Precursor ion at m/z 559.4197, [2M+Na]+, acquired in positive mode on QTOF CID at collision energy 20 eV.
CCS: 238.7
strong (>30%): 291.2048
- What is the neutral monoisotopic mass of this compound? 268.2151
- Which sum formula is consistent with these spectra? C15H28N2O2
